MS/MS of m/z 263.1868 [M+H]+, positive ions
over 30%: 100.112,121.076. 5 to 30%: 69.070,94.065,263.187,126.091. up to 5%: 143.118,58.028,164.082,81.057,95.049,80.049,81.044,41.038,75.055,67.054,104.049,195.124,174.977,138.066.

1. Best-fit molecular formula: C14H22N4O
2. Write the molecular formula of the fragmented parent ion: C14H23N4O+
3. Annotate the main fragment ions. 121.076 C7H9N2+, 100.112 C6H14N+, 69.070 C5H9+
4. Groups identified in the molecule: urea; pyrazole
5. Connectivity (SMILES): CN(C(=O)NC1CCc2cn[nH]c2C1)C1CCCC1
6. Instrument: Orbitrap ID-X
7. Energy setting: NCE 20/30/60 merged
